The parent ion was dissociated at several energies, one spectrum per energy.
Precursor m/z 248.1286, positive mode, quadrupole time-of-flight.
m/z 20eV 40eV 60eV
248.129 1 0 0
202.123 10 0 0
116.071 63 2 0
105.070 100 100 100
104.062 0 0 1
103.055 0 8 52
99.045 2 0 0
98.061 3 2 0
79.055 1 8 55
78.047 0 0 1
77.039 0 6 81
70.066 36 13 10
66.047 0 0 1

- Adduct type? [M+H]+
- what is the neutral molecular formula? C14H17NO3
- Resolved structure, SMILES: c1cc(C)ccc1CC(=O)NC1(C(=O)O)CCC1
